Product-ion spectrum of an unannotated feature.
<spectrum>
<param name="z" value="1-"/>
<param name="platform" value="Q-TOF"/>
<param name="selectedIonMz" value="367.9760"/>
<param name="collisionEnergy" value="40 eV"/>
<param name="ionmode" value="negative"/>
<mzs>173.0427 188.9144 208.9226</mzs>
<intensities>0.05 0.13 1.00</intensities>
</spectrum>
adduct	[M+HCOO]-
formula	C11H9BrF3NO2
smiles	O=C(NC1CCOC1)c1c(F)cc(Br)c(F)c1F
name	4-bromo-2,3,6-trifluoro-N-(oxolan-3-yl)benzamide
